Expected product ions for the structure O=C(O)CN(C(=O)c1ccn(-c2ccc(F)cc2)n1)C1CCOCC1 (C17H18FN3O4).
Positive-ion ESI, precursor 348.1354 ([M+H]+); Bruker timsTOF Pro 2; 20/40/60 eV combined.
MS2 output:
107.0298(2)
134.0406(14)
141.0454(3)
160.0436(5)
161.0512(3)
189.0465(100)
207.0575(3)
218.0730(7)
246.0683(3)
264.0785(28)
348.1364(3)
CCS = 181.2
